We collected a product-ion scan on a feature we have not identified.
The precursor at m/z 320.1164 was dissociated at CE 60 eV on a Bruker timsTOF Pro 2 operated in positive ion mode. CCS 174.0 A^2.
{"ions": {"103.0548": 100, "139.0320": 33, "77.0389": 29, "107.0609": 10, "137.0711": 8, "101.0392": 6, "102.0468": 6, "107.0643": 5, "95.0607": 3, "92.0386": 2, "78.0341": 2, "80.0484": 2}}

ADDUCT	[M+H]+
NEUTRAL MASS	319.1088
FRAGMENTS	139.0320 C8H8Cl+; 103.0548 C8H7+; 77.0389 C6H5+
DIAGNOSTIC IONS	77.0389 = phenyl
FORMULA	C16H18ClN3O2
GROUPS	amide, benzene ring, pyrazole, aryl chloride
SMILES	CC(NC(=O)Cn1cc2c(n1)CCOC2)c1ccc(Cl)cc1
